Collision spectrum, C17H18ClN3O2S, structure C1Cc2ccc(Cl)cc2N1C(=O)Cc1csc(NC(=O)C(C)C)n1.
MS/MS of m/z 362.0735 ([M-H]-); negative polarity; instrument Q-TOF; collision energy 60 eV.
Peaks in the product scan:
111.057: 100
137.990: 9
138.996: 5 C5H3N2OS-
152.027: 3 C8H7ClN-
111.003: 3 C4H3N2S-
Ion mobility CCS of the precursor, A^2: 191.1
